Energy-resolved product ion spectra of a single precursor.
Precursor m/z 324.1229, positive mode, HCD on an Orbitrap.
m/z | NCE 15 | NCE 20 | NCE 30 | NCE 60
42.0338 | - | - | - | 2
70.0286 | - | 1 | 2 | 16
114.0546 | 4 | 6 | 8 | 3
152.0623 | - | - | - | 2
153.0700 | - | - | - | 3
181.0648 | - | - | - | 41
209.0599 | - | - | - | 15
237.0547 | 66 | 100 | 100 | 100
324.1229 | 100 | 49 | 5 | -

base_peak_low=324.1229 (C19H18NO4+); base_peak_high=237.0547 (C15H9O3+)
{"adduct": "[M+H]+", "formula": "C19H17NO4", "class": "Phenylpropanoids and polyketides > 2-arylbenzofuran flavonoids", "smiles": "C1CN(C(=O)c2c(-c3ccccc3)oc3ccc(O)cc23)CCO1"}
